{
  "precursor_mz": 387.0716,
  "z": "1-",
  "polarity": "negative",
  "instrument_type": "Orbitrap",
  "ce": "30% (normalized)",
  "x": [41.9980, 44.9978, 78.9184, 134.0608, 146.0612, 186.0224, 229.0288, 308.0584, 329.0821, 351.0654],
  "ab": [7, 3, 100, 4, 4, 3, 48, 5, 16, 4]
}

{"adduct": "[M-H]-", "formula": "C19H21BrN2O2", "fragments": "146.0612 C9H8NO-; 134.0608 C8H8NO-; 78.9184 Br-; 41.9980 CNO-"}
